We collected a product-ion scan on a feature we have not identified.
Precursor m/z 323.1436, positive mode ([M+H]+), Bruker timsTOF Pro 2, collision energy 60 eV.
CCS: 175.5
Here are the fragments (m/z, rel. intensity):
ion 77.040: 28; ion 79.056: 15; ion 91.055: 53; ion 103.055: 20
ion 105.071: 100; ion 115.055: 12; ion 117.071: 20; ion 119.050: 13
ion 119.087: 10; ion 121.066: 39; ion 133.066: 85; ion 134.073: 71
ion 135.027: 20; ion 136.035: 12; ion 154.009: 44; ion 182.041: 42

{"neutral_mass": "322.1351", "precursor_ion": "C16H23N2O3S+", "formula": "C16H22N2O3S", "rdbe": "7", "groups": "benzene ring, pyrazole", "smiles": "CCOc1ccc(S(=O)(=O)n2ccc(C)n2)cc1C(C)(C)C", "name": "1-(3-tert-butyl-4-ethoxybenzenesulfonyl)-3-methyl-1H-pyrazole"}
